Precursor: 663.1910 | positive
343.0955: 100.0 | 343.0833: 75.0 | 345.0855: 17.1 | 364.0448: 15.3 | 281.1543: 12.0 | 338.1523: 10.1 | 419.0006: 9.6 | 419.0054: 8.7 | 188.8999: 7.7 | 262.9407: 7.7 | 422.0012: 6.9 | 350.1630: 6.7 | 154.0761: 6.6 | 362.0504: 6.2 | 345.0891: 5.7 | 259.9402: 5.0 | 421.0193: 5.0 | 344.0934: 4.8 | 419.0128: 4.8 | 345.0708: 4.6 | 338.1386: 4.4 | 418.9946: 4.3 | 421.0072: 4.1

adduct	[2M+Na]+
neutral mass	320.1017
formula	C16H20N2OS2
name	N-[1-(4-methyl-1,3-thiazol-2-yl)cyclopentyl]-3-(thiophen-3-yl)propanamide
smiles	Cc1csc(C2(NC(=O)CCc3ccsc3)CCCC2)n1
instrument	Bruker timsTOF Pro 2
collision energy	stepped 20/40/60 eV
ccs	245.4
